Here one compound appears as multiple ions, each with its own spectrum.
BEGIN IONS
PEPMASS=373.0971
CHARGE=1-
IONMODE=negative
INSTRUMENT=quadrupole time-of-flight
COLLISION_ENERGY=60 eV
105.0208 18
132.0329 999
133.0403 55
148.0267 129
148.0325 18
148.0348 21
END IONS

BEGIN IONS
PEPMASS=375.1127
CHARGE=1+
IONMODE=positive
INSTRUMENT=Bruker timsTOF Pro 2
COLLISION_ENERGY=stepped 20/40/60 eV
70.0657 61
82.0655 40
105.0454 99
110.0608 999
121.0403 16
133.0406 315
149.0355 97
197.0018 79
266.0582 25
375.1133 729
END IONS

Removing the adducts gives 374.1044 from 373.0971 as [M-H]-; 374.1054 from 375.1127 as [M+H]+.
Question: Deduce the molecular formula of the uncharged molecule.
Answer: C17H18N4O4S
Question: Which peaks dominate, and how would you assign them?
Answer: from the [M-H]- precursor, 133.0403 C7H5N2O-, 132.0329 C7H4N2O-
Question: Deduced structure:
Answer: Cc1ncccc1OC1CCN(S(=O)(=O)c2ccc3[nH]c(=O)[nH]c3c2)C1
